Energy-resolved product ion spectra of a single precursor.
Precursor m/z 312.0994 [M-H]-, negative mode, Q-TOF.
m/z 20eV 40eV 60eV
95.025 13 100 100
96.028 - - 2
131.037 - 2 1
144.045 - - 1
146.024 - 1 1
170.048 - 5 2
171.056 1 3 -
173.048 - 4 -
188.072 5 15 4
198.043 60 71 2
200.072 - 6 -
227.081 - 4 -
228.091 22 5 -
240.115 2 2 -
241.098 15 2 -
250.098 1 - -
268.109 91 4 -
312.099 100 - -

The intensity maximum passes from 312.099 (C16H14N3O4-) at low energy to 95.025 (C4H3N2O-) at high energy.
FRAGMENTS: 268.109 C15H14N3O2-, 241.098 C14H13N2O2-, 198.043 C11H6N2O2-, 188.072 C11H10NO2-, 95.025 C4H3N2O-
FORMULA: C16H15N3O4
SMILES: O=C(O)C1CCCN1C(=O)c1cccc(Oc2cnccn2)c1
